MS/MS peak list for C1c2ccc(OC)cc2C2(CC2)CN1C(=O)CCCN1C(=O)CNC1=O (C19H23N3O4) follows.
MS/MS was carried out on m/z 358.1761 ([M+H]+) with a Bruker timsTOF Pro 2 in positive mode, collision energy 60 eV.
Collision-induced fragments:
85.040, int 26; 113.035, int 24; 115.055, int 36; 141.068, int 48; 143.050, int 36; 158.073, int 100; 160.076, int 68; 188.108, int 32
Collision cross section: 188.6
